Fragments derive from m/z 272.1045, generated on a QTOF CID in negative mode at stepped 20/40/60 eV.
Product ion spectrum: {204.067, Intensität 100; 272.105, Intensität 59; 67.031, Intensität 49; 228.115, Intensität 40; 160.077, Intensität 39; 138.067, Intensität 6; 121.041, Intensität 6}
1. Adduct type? [M-H]-
2. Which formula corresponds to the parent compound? C14H15N3O3
3. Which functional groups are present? carboxylic acid, amide, benzene ring, pyrazole
4. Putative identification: 3-{[3-(1H-pyrazol-1-yl)propanamido]methyl}benzoic acid
5. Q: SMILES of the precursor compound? O=C(CCn1cccn1)NCc1cccc(C(=O)O)c1
